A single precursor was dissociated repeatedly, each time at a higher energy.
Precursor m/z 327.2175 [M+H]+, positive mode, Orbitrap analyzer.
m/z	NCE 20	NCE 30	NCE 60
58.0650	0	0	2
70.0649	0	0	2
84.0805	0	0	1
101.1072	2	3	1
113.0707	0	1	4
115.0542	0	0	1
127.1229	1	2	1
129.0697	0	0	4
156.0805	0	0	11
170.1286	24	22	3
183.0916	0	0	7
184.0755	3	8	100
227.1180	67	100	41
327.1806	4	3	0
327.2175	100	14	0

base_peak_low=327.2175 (C19H27N4O+); base_peak_high=184.0755 (C12H10NO+)
- Annotated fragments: 227.1180 C14H15N2O+; 184.0755 C12H10NO+; 170.1286 C8H16N3O+; 156.0805 C11H10N+
- Candidate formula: C19H26N4O
- Elucidated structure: CN1CCN(CCNC(=O)c2cc(-c3ccccc3)cn2C)CC1
- Any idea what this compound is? 1-METHYL-N-[2-(4-METHYLPIPERAZIN-1-YL)ETHYL]-4-PHENYL-1H-PYRROLE-2-CARBOXAMIDE
